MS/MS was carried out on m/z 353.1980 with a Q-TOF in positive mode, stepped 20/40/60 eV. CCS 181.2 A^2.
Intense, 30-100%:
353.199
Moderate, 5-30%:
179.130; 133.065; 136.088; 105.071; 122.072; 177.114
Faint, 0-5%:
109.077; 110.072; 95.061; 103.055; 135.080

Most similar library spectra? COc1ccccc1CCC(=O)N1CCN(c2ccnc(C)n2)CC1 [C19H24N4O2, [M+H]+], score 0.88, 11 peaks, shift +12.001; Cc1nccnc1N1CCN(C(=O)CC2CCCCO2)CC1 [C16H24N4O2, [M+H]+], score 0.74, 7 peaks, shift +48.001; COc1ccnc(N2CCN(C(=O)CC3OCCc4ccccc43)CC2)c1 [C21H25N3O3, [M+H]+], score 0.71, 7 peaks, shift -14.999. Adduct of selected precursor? [M+H]+. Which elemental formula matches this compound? C20H24N4O2. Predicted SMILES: Cc1nccc(N2CCN(C(=O)CC3CCOc4ccccc43)CC2)n1.
